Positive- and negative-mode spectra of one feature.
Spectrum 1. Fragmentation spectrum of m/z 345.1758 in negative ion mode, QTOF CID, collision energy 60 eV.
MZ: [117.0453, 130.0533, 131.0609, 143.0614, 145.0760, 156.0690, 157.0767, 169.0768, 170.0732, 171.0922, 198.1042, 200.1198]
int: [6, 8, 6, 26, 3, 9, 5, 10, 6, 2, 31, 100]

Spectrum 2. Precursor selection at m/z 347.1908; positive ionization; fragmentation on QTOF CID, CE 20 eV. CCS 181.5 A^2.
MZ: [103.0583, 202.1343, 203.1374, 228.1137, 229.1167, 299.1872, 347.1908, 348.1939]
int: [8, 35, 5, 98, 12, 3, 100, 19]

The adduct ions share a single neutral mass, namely 346.1831 from 345.1758 as [M-H]-; 346.1835 from 347.1908 as [M+H]+.
Q: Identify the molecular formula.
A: C18H26N4OS
Q: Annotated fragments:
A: from the [M+H]+ precursor, 299.1872 C17H23N4O+, 228.1137 C13H14N3O+, 202.1343 C12H16N3+, 103.0583 C5H11S+
Q: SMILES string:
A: CCC(CSC)NC(=O)N1CCC(c2nc3ccccc3[nH]2)CC1
